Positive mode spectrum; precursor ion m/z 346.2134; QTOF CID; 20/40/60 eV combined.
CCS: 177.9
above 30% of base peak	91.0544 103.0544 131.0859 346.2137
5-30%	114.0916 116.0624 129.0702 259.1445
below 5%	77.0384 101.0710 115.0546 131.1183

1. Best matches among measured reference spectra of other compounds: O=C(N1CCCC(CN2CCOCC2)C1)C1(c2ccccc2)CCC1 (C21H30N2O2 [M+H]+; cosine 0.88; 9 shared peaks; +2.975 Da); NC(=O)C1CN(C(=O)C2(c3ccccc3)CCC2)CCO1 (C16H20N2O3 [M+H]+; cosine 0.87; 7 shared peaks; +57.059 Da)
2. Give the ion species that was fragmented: [M+H]+
3. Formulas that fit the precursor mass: C19H27N3O3 (+2.6 ppm), C17H24FN7 (-4.6 ppm), C15H31F3NO2P (+4.8 ppm); 27 CHNOPSFCl formulas within 10 ppm
4. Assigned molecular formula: C19H27N3O3
5. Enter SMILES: O=C(CNC(=O)C1(c2ccccc2)CCC1)NCCN1CCOCC1
